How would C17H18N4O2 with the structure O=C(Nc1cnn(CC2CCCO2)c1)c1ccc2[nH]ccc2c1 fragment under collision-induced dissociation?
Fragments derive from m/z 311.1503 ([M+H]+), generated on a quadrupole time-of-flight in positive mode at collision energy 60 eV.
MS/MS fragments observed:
155.060: 0.02
144.046: 0.36 "C9H6NO+"
118.066: 0.05 "C8H8N+"
116.050: 1.00 "C8H6N+"
91.055: 0.04
89.039: 0.14
CCS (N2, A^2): 181.2
